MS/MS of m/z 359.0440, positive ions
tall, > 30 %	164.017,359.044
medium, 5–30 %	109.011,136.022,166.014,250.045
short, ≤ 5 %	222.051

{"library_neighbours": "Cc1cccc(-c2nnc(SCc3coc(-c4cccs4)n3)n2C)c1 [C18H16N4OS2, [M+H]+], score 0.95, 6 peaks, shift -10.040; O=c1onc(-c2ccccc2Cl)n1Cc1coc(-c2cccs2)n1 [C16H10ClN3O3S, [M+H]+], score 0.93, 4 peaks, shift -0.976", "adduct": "[M+H]+", "formula": "C16H11FN4OS2", "fragments": "164.017 C8H6NOS+; 136.022 C7H6NS+", "smiles": "Fc1ccccc1-c1nnc(SCc2coc(-c3cccs3)n2)[nH]1", "instrument": "Bruker timsTOF Pro 2", "collision_energy": "20 eV", "ccs": "178.6"}
